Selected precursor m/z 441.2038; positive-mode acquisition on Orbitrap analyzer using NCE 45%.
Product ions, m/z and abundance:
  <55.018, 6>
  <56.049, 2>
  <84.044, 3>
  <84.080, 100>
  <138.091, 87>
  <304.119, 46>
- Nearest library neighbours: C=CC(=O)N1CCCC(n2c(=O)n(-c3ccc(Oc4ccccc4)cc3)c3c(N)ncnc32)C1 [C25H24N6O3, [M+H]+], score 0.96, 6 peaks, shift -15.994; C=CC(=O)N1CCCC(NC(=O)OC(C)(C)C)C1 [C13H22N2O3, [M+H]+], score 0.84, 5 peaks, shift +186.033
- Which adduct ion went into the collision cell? [M+H]+
- What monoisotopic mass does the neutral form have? 440.1961
- Identify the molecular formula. C25H24N6O2
- Elemental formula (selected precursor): C25H25N6O2+
- Fragmentation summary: 304.119 C17H14N5O+, 138.091 C8H12NO+, 84.080 C5H10N+
- Chemical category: Benzene and substituted derivatives / Diphenylethers
- SMILES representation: C=CC(=O)N1CCCC(n2nc(-c3ccc(Oc4ccccc4)cc3)c3c(N)ncnc32)C1
- Known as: Ibrutinib
